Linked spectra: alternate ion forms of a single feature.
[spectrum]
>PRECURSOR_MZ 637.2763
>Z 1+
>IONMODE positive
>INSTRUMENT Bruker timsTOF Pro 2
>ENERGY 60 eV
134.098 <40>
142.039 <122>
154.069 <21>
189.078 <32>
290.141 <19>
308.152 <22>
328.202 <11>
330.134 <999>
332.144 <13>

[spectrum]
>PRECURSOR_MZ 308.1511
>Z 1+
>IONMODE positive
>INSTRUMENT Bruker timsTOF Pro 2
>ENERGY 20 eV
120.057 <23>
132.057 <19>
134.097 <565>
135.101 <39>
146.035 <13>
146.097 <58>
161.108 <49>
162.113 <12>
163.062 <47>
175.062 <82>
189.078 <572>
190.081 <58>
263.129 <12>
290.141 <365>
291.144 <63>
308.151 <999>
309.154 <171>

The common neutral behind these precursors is 307.1435 from 637.2763 as [2M+Na]+, 307.1438 from 308.1511 as [M+H]+.
What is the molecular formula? C17H17N5O
Assigned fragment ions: from the [2M+Na]+ precursor, 330.134 C17H17N5NaO+, 189.078 C9H9N4O+, 142.039 C6H5N3Na+, 134.098 C9H12N+
Which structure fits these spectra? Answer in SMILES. O=C(c1nccn2ccnc12)N1CCN(C)c2ccccc2C1
